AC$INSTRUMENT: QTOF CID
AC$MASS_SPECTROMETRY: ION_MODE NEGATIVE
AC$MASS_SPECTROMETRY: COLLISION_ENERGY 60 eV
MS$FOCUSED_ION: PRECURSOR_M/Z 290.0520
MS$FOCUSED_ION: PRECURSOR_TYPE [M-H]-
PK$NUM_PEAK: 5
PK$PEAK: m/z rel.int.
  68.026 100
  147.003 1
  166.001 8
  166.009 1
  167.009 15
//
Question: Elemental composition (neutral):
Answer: C12H10FN5OS
Question: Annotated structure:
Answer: C(=O)(CCn1cncn1)Nc1nc2ccc(F)cc2s1
